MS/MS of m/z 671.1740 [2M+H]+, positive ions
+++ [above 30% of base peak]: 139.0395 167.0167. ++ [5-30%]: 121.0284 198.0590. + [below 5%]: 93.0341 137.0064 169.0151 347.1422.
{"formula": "C16H17NO5S", "fragments": "198.0590 C9H12NO2S+; 167.0167 C8H7O2S+; 139.0395 C7H7O3+", "smiles": "Cc1oc(CN(C)C(=O)c2cc3c(s2)CCOC3)cc1C(=O)O", "instrument": "Bruker timsTOF Pro 2", "collision_energy": "60 eV", "ccs": "244.2"}
